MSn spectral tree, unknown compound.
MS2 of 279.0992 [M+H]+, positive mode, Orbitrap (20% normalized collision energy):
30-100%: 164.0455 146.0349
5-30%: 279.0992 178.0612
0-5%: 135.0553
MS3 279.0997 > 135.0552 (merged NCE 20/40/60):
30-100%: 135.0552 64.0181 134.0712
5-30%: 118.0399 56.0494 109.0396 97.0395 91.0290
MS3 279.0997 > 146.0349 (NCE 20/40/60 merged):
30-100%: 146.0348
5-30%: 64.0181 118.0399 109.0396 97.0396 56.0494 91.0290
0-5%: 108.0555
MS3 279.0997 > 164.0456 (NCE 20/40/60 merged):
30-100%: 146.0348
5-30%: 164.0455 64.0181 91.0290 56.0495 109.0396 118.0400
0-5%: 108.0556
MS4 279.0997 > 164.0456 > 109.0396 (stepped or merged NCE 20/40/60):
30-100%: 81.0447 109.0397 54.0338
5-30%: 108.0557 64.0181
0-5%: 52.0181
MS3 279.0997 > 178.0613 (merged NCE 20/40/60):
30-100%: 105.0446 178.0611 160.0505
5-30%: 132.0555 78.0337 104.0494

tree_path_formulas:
C14H11N6O+ -(C7H7N3)-> C7H4N3O+
Elemental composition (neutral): C14H10N6O
Structure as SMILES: O=C(Nc1ccc2cn[nH]c2c1)c1cnn2cccnc12
